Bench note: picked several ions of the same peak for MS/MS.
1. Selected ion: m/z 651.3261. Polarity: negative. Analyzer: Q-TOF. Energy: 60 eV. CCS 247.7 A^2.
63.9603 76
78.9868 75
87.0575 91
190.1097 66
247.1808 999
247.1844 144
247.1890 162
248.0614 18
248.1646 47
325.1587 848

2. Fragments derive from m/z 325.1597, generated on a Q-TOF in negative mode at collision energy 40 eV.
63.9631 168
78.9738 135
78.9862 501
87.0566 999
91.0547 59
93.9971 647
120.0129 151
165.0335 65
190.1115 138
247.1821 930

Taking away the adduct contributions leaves 326.1667 from 651.3261 as [2M-H]-, 326.1670 from 325.1597 as [M-H]-.
1. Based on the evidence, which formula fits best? C16H26N2O3S
2. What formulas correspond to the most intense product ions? from the [M-H]- precursor, 247.1821 C15H23N2O-; 93.9971 CH4NO2S-; 87.0566 C3H7N2O-; 78.9862 CH3O2S-; 63.9631 O2S-
3. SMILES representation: Cc1ccccc1C(CC(C)C)NC(=O)C(C)NS(C)(=O)=O
